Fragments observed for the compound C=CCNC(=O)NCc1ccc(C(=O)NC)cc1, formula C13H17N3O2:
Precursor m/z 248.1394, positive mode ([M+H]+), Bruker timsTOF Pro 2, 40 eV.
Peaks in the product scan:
strong (>30%): 120.081
medium (5-30%): 91.054 148.076 107.050 160.039
weak (<5%): 118.041 89.039 90.047 77.039 119.073 132.045
